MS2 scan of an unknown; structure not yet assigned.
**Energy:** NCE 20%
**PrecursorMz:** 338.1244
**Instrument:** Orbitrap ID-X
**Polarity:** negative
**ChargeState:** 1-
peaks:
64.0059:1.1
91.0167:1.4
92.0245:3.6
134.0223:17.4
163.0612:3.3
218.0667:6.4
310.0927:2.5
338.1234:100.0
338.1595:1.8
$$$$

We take [M-H]-, so the intact neutral weighs 338.1244 + 1.0073 = 339.1317 Da.
25 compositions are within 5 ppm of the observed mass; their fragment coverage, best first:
C17H17N5O3 -4.3 ppm, 100%
C11H18N9O2P -1.3 ppm, 93%
C12H18ClN9O -1.8 ppm, 93%
C10H22FN7OS2 +1.6 ppm, 84%
C17H17N5O3 explains the most fragment signal, so it is taken as the formula (-4.3 ppm, 12 rings plus double bonds).
Consistent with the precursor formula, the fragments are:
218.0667 C9H8N5O2-, loss of C8H8O
163.0612 C7H7N4O-, loss of C10H9NO2
134.0223 C5H2N4O-, loss of C12H14NO2
Substructure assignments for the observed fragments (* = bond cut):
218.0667 *C(=O)NCc1nnc2c(OCC)nccn12
163.0612 *c1nnc2c(OCC)nccn12
134.0223 *Oc1nccn2c(*)nnc12
The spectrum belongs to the C17H17N5O3 compound CCOc1nccn2c(CNC(=O)c3ccc(C(C)=O)cc3)nnc12.
